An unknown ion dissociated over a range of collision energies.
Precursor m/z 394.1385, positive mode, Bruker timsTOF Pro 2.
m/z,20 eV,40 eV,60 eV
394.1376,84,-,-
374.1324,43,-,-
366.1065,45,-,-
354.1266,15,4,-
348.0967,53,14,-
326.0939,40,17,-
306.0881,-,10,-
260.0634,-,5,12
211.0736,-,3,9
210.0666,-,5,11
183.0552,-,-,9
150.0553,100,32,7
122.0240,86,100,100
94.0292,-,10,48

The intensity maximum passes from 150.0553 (C8H8NO2+) at low energy to 122.0240 (C6H4NO2+) at high energy.
ADDUCT: [M+H]+
FRAGMENTS: 374.1324 C19H18F2N3O3+, 366.1065 C17H15F3N3O3+, 354.1266 C19H17FN3O3+, 348.0967 C17H13F3N3O2+, 326.0939 C17H13FN3O3+, 306.0881 C17H12N3O3+, 260.0634 C13H8F2N3O+, 150.0553 C8H8NO2+
FORMULA: C19H18F3N3O3
SMILES: CCOc1ncccc1C(=O)Nc1ccc(NC(=O)C2CC2)cc1C(F)(F)F
